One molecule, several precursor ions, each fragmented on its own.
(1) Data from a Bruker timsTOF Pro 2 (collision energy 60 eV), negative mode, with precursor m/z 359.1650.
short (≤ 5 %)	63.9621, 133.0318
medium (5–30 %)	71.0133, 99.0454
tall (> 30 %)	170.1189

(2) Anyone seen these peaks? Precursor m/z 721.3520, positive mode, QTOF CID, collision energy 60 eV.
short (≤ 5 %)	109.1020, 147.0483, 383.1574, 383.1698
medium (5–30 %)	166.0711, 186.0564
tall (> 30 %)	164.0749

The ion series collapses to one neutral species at 360.1723 from 359.1650 as [M-H]-; 360.1724 from 721.3520 as [2M+H]+.
1. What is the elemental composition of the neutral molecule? C16H28N2O5S
2. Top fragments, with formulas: from the [2M+H]+ precursor, 164.0749 C6H14NO2S+
3. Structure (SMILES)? C1(CNC(=O)NC(C)C2CC(C(=O)O)C2(C)C)CCCCS1(=O)=O
